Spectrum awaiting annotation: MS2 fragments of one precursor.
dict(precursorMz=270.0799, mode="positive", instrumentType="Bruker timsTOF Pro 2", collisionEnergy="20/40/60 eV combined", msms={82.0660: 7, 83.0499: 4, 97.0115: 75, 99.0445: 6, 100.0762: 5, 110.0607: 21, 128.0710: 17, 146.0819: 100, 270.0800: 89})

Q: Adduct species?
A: [M+H]+
Q: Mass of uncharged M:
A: 269.0722
Q: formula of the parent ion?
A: C12H16NO4S+
Q: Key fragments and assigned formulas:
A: 146.0819 C6H12NO3+, 128.0710 C6H10NO2+, 110.0607 C6H8NO+, 97.0115 C5H5S+, 82.0660 C5H8N+
Q: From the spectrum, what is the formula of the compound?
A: C12H15NO4S
Q: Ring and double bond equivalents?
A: 6
Q: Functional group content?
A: carboxylic acid; amide; alcohol; piperidine; thiophene
Q: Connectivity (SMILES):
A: O=C(Cc1ccsc1)N1CCC(O)(C(=O)O)CC1
